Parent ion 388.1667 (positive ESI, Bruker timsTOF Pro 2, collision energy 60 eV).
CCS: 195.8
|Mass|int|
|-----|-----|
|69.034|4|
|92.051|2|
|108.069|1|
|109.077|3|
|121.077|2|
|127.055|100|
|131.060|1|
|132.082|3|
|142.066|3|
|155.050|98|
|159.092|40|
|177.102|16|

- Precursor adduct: [M+H]+
- What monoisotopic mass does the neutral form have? 387.1583
- Proposed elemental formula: C23H21N3O3
- Structural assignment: O=C(CNC(=O)c1ccc2ccccc2c1)Nc1ccccc1N1CCCC1=O
